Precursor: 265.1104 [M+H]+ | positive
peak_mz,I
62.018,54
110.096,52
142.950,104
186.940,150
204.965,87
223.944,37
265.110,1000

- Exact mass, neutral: 264.1029
- Formula: C14H17ClN2O
- What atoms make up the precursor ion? C14H18ClN2O+
- Which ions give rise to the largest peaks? 110.096 C7H12N+
- What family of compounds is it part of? Benzenoids > Benzene and substituted derivatives > Benzoic acids and derivatives
- Identify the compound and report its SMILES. O=C(NC1CN2CCC1CC2)c1ccc(Cl)cc1
- MS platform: Orbitrap ID-X
- Energy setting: 20% (normalized)
